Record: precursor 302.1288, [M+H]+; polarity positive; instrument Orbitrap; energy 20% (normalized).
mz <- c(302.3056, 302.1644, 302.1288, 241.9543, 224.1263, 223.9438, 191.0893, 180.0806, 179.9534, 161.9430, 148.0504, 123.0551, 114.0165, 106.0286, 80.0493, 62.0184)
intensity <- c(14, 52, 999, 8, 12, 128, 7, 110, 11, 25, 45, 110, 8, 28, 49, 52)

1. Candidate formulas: C19H15N3O (0.0 ppm), C12H25Cl2NO3 (+1.2 ppm), C10H24ClN3O3S (-3.9 ppm), C14H15F4N3 (+4.4 ppm); 18 CHNOPSFCl formulas within 5 ppm
2. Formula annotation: C19H15N3O
3. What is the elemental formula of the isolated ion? C19H16N3O+
4. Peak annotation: 180.0806 C13H10N+, 123.0551 C6H7N2O+, 80.0493 C5H6N+
5. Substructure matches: amide; benzene ring; pyridine
6. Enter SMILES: O=C(NN=Cc1ccc2c3c(cccc13)CC2)c1cccnc1
